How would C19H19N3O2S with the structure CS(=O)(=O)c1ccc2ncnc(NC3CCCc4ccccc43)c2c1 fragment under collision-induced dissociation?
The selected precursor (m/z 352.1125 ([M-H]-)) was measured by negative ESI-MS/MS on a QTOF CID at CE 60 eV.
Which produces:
(222.0355 | 10) | (220.0186 | 14) | (193.0077 | 13) | (177.9839 | 3) | (159.0439 | 3) | (143.0489 | 100) | (141.0333 | 17) | (115.0309 | 7)
